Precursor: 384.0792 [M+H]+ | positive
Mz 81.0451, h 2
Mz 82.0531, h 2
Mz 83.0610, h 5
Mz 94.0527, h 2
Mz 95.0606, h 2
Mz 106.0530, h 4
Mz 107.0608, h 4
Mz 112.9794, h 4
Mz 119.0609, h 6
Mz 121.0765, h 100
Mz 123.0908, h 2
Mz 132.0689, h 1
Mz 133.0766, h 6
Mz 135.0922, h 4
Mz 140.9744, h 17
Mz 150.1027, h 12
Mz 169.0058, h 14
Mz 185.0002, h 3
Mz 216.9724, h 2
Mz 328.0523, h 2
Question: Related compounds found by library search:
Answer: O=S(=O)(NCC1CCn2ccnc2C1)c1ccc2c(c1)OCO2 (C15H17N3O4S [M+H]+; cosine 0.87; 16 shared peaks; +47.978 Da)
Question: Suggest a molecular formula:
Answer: C16H18ClN3O4S
Question: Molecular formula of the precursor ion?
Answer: C16H19ClN3O4S+
Question: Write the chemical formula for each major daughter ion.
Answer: 169.0058 C8H6ClO2+, 150.1027 C8H12N3+, 140.9744 C6H2ClO2+, 133.0766 C8H9N2+, 121.0765 C7H9N2+
Question: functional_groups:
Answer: sulfonamide, benzene ring, imidazole, aryl chloride
Question: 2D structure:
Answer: O=S(=O)(NCC1CCn2ccnc2C1)c1cc2c(cc1Cl)OCCO2
Question: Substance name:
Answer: 7-chloro-N-({5H,6H,7H,8H-imidazo[1,2-a]pyridin-7-yl}methyl)-2,3-dihydro-1,4-benzodioxine-6-sulfonamide
Question: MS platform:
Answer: Bruker timsTOF Pro 2
Question: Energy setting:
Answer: 60 eV
Question: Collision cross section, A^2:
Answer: 182.3
